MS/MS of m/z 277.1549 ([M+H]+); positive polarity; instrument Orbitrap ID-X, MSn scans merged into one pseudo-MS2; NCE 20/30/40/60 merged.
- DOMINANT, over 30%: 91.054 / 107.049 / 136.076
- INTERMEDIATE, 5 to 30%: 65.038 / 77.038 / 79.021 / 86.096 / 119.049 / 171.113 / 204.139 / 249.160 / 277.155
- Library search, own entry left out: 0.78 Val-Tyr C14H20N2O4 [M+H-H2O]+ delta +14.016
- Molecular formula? C15H20N2O3
- What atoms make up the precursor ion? C15H21N2O3+
- What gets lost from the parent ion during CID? CO (carbon monoxide) to 249.160
- Identify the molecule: cyclo(L-Tyr-L-Leu)
- Annotation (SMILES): CC(C)CC1NC(=O)C(Cc2ccc(O)cc2)NC1=O
